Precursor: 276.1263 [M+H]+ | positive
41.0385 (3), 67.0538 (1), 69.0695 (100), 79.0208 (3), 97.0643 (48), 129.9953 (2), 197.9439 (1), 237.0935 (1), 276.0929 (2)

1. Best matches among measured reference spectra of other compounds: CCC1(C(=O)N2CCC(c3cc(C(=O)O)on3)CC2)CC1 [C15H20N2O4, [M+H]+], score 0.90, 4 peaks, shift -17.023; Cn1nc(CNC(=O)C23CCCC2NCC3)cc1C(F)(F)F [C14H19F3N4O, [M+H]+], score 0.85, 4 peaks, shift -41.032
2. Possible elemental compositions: C15H18ClN3 (+0.4 ppm), C12H21NO4S (-0.4 ppm), C11H19FN3O2P (-3.2 ppm), C9H19F2NO6 (+3.6 ppm), C12H19ClFN3O (-3.8 ppm); 8 CHNOPSFCl formulas within 5 ppm
3. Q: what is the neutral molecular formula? C12H21NO4S
4. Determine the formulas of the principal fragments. 97.0643 C6H9O+; 79.0208 C2H7OS+; 69.0695 C5H9+; 41.0385 C3H5+
5. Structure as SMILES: O=C(NS(=O)(=O)CC1CCCCO1)C1CCCC1
6. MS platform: Orbitrap ID-X
7. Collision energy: merged NCE 15/20/60
